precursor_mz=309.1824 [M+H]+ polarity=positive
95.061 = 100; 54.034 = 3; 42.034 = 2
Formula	C17H20N6
Fragments	95.061 C5H7N2+
Smiles	Cn1cc(CN2CCC3CN(c4ccc(C#N)cn4)CC32)cn1
Instrument	Orbitrap ID-X
Collision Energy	NCE 60%
